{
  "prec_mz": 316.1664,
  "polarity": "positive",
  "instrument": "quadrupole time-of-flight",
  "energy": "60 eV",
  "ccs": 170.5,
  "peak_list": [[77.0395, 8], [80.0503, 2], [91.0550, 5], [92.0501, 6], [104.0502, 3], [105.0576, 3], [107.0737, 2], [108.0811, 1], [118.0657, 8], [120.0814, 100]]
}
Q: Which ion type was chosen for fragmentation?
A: [M+H]+
Q: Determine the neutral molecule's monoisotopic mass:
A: 315.1583
Q: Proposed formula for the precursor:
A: C17H22N3O3+
Q: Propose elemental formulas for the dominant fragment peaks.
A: 120.0814 C8H10N+; 118.0657 C8H8N+; 92.0501 C6H6N+; 91.0550 C7H7+; 77.0395 C6H5+
Q: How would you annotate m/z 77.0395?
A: C6H5+
Q: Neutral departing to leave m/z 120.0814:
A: C9H12N2O3
Q: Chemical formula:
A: C17H21N3O3
Q: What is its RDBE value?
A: 9
Q: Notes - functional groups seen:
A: urea; pyridine; morpholine; furan
Q: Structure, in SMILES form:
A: C1C(c2ccco2)OCCN1C(=O)NCCc1ccncc1C
